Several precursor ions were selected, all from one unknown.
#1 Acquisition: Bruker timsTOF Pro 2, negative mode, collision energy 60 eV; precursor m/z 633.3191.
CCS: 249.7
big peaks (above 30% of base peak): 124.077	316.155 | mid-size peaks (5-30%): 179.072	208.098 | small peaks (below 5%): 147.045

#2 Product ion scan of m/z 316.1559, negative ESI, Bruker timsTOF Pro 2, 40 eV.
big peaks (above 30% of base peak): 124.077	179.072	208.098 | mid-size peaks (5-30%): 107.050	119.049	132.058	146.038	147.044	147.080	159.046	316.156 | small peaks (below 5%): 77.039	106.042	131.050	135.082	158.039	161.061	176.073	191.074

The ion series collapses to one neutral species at 317.1632 from 633.3191 as [2M-H]-, 317.1632 from 316.1559 as [M-H]-.
Q: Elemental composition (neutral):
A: C18H23NO4
Q: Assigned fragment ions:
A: from the [2M-H]- precursor, 316.155 C18H22NO4-, 208.098 C11H14NO3-, 179.072 C10H11O3-, 124.077 C7H10NO-
Q: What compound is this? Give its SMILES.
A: COc1ccccc1CC(CNC(=O)C1CC=CCC1)C(=O)O
